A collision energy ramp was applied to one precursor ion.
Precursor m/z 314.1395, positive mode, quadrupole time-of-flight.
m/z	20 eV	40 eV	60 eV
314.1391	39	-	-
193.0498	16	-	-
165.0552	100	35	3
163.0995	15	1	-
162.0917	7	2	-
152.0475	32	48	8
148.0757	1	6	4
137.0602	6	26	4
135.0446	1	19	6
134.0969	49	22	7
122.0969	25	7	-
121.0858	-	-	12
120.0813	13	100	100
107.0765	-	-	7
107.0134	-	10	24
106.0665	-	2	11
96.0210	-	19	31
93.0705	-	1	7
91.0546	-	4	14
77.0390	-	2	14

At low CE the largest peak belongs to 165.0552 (C9H9O3+); by high CE, 120.0813 (C8H10N+) is largest.
Q: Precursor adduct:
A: [M+H]+
Q: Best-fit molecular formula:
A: C18H19NO4
Q: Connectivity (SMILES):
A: Cc1ccc(NC(=O)COc2ccc3c(c2)OCCO3)c(C)c1
Q: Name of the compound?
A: 2-(2,3-dihydro-1,4-benzodioxin-6-yloxy)-N-(2,4-dimethylphenyl)acetamide
